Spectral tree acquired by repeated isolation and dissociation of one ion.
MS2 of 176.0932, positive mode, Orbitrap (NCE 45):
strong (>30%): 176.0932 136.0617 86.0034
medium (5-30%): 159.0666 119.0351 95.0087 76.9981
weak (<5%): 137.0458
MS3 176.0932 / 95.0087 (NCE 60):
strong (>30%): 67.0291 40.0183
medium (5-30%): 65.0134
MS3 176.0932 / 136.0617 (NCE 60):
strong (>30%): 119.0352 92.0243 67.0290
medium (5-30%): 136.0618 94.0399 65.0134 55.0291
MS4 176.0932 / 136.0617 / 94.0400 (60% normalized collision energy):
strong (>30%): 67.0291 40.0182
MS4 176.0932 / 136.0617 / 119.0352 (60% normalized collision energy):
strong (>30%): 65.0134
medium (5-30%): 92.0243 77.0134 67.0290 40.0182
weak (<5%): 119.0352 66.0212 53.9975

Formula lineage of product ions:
C8H10N5+, minus C3H4 gives C5H6N5+, minus CH2N2 gives C4H4N3+
C8H10N5+, minus C3H4 gives C5H6N5+, minus H3N gives C5H3N4+
{"adduct": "[M+H]+", "formula": "C8H9N5", "class": "Purines and purine derivatives", "smiles": "c1nc2c(N)ncnc2n1C=CC", "name": "(Z)-9-Propenyladenine"}
